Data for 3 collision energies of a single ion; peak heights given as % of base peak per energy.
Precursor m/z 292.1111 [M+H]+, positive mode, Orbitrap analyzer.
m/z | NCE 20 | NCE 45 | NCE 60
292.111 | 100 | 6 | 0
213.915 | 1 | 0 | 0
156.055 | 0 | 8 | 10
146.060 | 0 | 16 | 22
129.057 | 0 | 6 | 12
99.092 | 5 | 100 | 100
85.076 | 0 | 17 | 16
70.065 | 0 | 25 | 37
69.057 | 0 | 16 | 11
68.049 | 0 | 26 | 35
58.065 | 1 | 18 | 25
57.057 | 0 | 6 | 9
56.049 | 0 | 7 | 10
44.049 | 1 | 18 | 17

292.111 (C14H18N3O2S+) rules the low-energy spectrum, and 99.092 (C5H11N2+) rules the high-energy one.
Identify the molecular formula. C14H17N3O2S
Identify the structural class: Isoquinolines and derivatives
Library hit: Fasudil
Proposed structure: O=S(=O)(c1cccc2cnccc12)N1CCCNCC1
